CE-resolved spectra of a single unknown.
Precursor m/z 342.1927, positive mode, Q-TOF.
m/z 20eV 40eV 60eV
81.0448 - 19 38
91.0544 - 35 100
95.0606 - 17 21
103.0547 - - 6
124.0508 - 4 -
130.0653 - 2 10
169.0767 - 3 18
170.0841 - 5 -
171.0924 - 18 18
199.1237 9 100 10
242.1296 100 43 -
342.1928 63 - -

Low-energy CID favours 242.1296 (C14H16N3O+), whereas high-energy CID favours 91.0544 (C7H7+).
Adduct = [M+H]+
Fragments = 242.1296 C14H16N3O+; 199.1237 C13H15N2+; 95.0606 C5H7N2+; 91.0544 C7H7+; 81.0448 C4H5N2+
Formula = C18H23N5O2
Smiles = O=C1CN(C(=O)NCc2nccn2CCCc2ccccc2)CCN1
